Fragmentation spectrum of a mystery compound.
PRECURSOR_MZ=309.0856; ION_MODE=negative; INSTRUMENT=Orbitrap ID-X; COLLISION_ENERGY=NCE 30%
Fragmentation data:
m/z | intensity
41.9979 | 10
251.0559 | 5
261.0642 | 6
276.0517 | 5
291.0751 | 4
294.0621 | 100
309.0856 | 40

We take [M-H]-, so the intact neutral weighs 309.0856 + 1.0073 = 310.0929 Da.
Formula: C15H13F3N2O2, -0.1 ppm, RDBE 9 (one of 32 candidates at 5 ppm).
Can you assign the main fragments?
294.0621 C14H9F3N2O2-, loss of a methyl radical (CH3)
291.0751 C15H10F3N2O-, loss of water (H2O)
276.0517 C14H7F3N2O-, loss of CH5O
261.0642 C14H8F3N2-, loss of CH4O2
251.0559 C13H8F3NO-, loss of C2H4NO
41.9979 CNO-, loss of C14H12F3NO; cyanate
Fragment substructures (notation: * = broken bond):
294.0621 *Oc1ccc(Nc2cccc(C(F)(F)F)c2)c(C(N)=O)c1
251.0559 *Oc1ccc(Nc2cccc(C(F)(F)F)c2)c(*)c1
So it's COc1ccc(Nc2cccc(C(F)(F)F)c2)c(C(N)=O)c1, which fits C15H13F3N2O2.
